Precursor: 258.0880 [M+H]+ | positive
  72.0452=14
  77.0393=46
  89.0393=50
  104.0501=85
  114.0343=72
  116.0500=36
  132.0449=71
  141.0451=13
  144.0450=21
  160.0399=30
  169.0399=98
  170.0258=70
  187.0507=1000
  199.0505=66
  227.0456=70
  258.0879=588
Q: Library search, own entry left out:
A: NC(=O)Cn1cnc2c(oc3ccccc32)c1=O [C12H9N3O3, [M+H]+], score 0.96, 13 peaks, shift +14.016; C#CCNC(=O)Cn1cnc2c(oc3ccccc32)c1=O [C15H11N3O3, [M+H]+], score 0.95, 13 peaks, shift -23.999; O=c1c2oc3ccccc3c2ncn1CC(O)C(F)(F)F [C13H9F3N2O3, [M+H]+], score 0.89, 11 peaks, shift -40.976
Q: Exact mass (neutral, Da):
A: 257.0800
Q: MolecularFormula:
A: C13H11N3O3
Q: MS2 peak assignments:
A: 227.0456 C12H7N2O3+, 187.0507 C10H7N2O2+, 169.0399 C10H5N2O+
Q: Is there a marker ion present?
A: 77.0393 = phenyl
Q: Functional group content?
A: amide, benzene ring, furan, pyrimidine
Q: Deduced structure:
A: CNC(=O)Cn1cnc2c(oc3ccccc32)c1=O
Q: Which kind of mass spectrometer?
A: Bruker timsTOF Pro 2
Q: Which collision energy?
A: 20/40/60 eV combined
Q: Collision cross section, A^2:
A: 157.8
